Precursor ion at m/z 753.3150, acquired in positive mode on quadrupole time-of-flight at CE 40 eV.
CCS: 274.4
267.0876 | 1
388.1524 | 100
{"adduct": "[2M+Na]+", "formula": "C22H23NO4", "fragments": "388.1524 C22H23NNaO4+"}
